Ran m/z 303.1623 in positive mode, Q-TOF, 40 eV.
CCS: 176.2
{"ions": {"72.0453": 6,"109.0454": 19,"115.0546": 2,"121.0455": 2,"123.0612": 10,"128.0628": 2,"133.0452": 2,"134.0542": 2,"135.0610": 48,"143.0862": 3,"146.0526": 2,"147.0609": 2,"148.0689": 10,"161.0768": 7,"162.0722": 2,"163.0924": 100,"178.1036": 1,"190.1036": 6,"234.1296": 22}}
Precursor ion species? [M+H]+. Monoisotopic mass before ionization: 302.1543. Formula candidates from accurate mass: C18H23ClN2 (+0.2 ppm), C15H26O4S (-0.5 ppm), C13H20F2N4O2 (-1.4 ppm), C16H19FN4O (+2.4 ppm), C12H25ClF2N2O2 (-7.4 ppm); 23 CHNOPSFCl formulas within 10 ppm. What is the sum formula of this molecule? C16H19FN4O. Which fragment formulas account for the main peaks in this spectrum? 234.1296 C14H17FNO+; 190.1036 C12H13FN+; 163.0924 C11H12F+; 161.0768 C11H10F+; 148.0689 C10H9F+; 135.0610 C9H8F+; 123.0612 C8H8F+; 109.0454 C7H6F+. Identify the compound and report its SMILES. CC1Cc2cc(F)ccc2C(C)N1C(=O)CCn1ccnn1.
